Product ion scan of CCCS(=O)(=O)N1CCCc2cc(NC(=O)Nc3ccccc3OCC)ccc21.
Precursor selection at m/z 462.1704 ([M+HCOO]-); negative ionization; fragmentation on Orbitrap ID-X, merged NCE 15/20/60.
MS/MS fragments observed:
107.0166:100  63.9619:48  416.1650:15  64.9697:3
